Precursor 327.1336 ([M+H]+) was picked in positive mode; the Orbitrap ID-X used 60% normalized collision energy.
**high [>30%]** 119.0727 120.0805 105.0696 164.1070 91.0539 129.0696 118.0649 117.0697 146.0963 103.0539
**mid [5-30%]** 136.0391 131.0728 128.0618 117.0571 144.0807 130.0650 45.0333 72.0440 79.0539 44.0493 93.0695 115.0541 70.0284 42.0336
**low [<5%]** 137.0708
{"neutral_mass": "326.1267", "precursor_ion": "C18H19N2O4+", "fragments": "164.1070 C10H14NO+; 120.0805 C8H10N+; 119.0727 C8H9N+; 105.0696 C8H9+; 91.0539 C7H7+", "diagnostic_ions": "91.0539 = benzyl/tropylium", "formula": "C18H18N2O4", "rdbe": "11", "groups": "urea; benzene ring; morpholine", "smiles": "O=C(Nc1ccc2c(c1)OCO2)N1CCOC(c2ccccc2)C1"}
